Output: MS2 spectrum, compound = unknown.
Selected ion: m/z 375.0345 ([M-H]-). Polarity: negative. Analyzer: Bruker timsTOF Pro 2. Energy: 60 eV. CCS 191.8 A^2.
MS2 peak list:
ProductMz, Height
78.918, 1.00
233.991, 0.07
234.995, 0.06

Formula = C17H17BrN2O3
Groups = carboxylic acid; amide; benzene ring; pyrrolidine; aryl bromide
Smiles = Cn1c(C(=O)N2CCC(C(=O)O)C2)ccc1-c1ccc(Br)cc1
Name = 1-[5-(4-bromophenyl)-1-methyl-1H-pyrrole-2-carbonyl]pyrrolidine-3-carboxylic acid
